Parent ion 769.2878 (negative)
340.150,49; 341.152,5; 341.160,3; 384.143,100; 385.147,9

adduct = [2M-H]-
formula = C22H21F2NO3
rdbe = 12
instrument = Bruker timsTOF Pro 2
collision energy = 20 eV
ccs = 281.3
